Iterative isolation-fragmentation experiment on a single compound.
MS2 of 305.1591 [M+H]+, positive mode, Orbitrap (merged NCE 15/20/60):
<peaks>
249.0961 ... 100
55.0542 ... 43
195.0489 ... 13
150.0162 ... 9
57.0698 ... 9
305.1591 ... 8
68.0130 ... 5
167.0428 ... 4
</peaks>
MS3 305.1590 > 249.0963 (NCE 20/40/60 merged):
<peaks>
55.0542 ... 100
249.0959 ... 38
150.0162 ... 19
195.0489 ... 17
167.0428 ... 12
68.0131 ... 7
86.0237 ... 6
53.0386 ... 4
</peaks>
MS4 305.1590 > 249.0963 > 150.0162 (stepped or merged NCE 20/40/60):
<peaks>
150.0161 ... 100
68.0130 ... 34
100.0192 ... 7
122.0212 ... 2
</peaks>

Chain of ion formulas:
C13H20F3N4O+ -(C4H8)-> C9H12F3N4O+ -(C4H9N3)-> C5H3F3NO+
Formula	C13H19F3N4O
Smiles	CC(C)(C)n1cc(C(=O)N(CC(F)(F)F)C2CCC2)nn1
